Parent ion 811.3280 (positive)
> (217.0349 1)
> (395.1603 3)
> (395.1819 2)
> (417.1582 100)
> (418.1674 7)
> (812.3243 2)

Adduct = [2M+Na]+
Neutral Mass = 394.1675
Formula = C18H26N4O4S
Precursor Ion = C36H52N8NaO8S2+
Instrument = Bruker timsTOF Pro 2
Collision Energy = 20 eV
